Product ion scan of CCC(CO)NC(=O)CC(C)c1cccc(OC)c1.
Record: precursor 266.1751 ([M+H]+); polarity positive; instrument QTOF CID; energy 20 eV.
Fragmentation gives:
mz 135.081 | I 100 | label C9H11O+
mz 90.091 | I 76 | label C4H12NO+
mz 177.092 | I 12 | label C11H13O2+
mz 266.175 | I 12 | label C15H24NO3+
mz 72.081 | I 9 | label C4H10N+
mz 149.097 | I 6 | label C10H13O+
